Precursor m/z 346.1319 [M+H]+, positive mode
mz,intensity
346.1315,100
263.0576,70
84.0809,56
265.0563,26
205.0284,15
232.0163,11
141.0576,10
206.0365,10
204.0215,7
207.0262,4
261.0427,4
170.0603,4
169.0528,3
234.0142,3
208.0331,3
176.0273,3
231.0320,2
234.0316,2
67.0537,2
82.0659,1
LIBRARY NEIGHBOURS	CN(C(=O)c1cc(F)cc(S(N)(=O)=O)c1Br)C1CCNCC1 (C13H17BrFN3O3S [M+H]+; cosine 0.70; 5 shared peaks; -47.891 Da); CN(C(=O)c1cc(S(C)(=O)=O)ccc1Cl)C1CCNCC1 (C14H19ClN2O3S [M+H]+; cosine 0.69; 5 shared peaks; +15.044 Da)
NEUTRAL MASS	345.1244
CANDIDATE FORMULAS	C18H20ClN3O2 (+0.6 ppm), C24H15N3 (-5.7 ppm), C21H16FN3O (-9.0 ppm); 65 CHNOPSFCl formulas within 10 ppm
FORMULA	C18H20ClN3O2
PRECURSOR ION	C18H21ClN3O2+
SMILES	CN(C(=O)c1ccc(Oc2ccncc2)c(Cl)c1)C1CCNCC1
INSTRUMENT	Bruker timsTOF Pro 2
COLLISION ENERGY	stepped 20/40/60 eV
CCS	195.3
